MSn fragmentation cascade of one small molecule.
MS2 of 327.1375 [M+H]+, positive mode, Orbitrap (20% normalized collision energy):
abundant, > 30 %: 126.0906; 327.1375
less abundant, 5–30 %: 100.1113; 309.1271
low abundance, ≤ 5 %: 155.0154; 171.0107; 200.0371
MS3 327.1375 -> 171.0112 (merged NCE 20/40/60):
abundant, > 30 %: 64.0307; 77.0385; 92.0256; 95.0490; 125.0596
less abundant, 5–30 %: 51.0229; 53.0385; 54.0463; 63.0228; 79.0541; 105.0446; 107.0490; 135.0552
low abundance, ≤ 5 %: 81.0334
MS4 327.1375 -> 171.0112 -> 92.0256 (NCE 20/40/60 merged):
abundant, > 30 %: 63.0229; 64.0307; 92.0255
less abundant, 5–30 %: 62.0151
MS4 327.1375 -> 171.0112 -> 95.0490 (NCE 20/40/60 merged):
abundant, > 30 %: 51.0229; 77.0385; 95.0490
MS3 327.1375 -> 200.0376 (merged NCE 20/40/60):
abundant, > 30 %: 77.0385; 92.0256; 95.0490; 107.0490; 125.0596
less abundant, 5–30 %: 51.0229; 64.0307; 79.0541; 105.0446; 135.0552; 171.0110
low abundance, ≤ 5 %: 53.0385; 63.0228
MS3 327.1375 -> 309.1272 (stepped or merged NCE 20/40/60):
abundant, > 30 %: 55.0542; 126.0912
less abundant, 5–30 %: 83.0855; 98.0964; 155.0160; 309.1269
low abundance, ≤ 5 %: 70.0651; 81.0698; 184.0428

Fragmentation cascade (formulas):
C15H23N2O4S+ -(C8H16N2O)-> C7H7O3S+ -(CH3O2S)-> C6H4O+
C15H23N2O4S+ -(C8H16N2O)-> C7H7O3S+ -(CO2S)-> C6H7O+
C15H23N2O4S+ -(C7H13NO)-> C8H10NO3S+
C15H23N2O4S+ -(H2O)-> C15H21N2O3S+
Question: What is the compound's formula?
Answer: C15H22N2O4S
Question: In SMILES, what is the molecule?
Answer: c1(S(=O)(=O)NCC(=O)N2CCCCCC2)cccc(OC)c1
